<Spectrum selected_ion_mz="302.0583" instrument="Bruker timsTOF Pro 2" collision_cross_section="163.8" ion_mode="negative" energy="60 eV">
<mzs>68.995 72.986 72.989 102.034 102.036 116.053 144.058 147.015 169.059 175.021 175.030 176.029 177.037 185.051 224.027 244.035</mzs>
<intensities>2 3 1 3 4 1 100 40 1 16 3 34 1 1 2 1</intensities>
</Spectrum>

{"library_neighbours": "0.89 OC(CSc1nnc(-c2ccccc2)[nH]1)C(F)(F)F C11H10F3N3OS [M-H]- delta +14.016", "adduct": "[M-H]-", "candidate_formulas": "C12H12F3N3OS (+0.9 ppm), C10H9N9OS (+1.6 ppm), C9H20Cl2N3O2P (-4.8 ppm), C12H15FNO5P (-5.3 ppm), C12H10ClN7O (+6.7 ppm); 55 CHNOPSFCl formulas within 10 ppm", "formula": "C12H12F3N3OS", "fragments": "176.029 C8H6N3S-", "smiles": "OC(CSc1nnc(-c2ccccc2)[nH]1)CC(F)(F)F"}
